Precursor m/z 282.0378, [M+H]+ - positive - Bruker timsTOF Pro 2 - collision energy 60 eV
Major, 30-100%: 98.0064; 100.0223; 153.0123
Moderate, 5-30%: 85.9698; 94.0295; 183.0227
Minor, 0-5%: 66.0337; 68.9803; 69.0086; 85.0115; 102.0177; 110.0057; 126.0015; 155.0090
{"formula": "C11H11N3O2S2", "smiles": "Cc1ncc(C(=O)Nc2nc3c(s2)COCC3)s1"}
